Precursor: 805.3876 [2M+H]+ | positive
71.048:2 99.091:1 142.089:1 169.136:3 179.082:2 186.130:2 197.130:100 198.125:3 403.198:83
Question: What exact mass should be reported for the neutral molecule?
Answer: 402.1903
Question: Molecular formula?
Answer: C20H26N4O5
Question: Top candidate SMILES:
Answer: COc1ccc(OCc2noc(CN3CCN(C(=O)C4CCCO4)CC3)n2)cc1
Question: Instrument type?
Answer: Bruker timsTOF Pro 2
Question: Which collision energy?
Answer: 20/40/60 eV combined
Question: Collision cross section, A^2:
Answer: 271.0
